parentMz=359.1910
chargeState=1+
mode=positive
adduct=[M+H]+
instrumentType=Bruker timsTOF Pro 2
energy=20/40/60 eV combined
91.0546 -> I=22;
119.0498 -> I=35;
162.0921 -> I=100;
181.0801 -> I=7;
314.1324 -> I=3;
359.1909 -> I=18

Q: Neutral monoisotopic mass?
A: 358.1827
Q: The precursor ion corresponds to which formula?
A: C19H27N4OS+
Q: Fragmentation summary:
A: 181.0801 C9H13N2S+; 162.0921 C10H12NO+; 119.0498 C8H7O+; 91.0546 C7H7+
Q: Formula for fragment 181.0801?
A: C9H13N2S+
Q: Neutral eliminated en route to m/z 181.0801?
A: C10H14N2O
Q: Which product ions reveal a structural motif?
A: 91.0546 = benzyl/tropylium
Q: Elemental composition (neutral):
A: C19H26N4OS
Q: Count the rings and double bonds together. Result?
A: 9
Q: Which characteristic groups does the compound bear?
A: amide, tertiary amine, aniline nitrogen, benzene ring, piperazine, thiazole
Q: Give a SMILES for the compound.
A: CN(C)Cc1ccccc1C(=O)N1CCN(c2ncc(CC)s2)CC1
